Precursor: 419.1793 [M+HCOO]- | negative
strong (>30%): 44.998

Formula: C18H25F3N2O3
Smiles: CC(CC1CCOC1)NC(=O)NCc1ccc(COCC(F)(F)F)cc1
Instrument: Orbitrap ID-X
Collision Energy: NCE 20
